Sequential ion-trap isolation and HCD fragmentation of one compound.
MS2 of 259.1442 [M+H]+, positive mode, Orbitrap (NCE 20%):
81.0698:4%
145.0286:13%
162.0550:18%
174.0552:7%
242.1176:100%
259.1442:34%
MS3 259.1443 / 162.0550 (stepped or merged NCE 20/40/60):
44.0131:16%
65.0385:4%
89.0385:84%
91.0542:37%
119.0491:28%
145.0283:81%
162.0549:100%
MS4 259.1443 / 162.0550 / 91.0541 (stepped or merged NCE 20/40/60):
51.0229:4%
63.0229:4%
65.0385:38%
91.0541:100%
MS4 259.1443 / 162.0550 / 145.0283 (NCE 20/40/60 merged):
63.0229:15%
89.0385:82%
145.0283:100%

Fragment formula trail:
C15H19N2O2+, minus C6H11N gives C9H8NO2+, minus C2HNO2 gives C7H7+
C15H19N2O2+, minus C6H11N gives C9H8NO2+, minus H3N gives C9H5O2+
formula: C15H18N2O2
smiles: NCC1CCCC1NC(=O)c1cc2ccccc2o1
